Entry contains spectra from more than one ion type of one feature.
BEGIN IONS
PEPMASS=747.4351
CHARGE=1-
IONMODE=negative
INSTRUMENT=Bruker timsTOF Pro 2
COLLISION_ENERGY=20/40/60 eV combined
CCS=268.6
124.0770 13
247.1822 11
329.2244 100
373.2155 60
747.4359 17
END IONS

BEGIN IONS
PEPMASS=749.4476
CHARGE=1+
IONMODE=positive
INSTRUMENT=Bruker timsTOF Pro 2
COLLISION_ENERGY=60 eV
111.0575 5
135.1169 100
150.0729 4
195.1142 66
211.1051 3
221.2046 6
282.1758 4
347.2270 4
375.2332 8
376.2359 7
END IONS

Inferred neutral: 374.2212 from 747.4351 as [2M-H]-; 374.2202 from 749.4476 as [2M+H]+
Formula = C21H30N2O4
Fragments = from the [2M+H]+ precursor, 221.2046 C14H25N2+; 195.1142 C10H15N2O2+; 135.1169 C10H15+; 111.0575 C5H7N2O+
Smiles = O=C(N1CCN(C(=O)C2(C(=O)O)CCC2)CC1)C12CC3CC(CC(C3)C1)C2
